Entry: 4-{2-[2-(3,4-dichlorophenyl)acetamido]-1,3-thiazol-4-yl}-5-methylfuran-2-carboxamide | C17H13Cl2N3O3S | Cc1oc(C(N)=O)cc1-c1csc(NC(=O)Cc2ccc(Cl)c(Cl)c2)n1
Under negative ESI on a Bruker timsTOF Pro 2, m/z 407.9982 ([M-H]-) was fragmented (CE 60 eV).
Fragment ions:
117.0438 12,
145.0393 36,
145.0431 14,
151.0325 100,
152.0163 13,
158.9765 28 (C7H5Cl2-),
160.0515 10,
161.0175 87 (C8H5N2S-),
177.0144 26,
180.0132 22,
184.9572 68 (C8H3Cl2O-),
204.0233 48 (C9H6N3OS-)
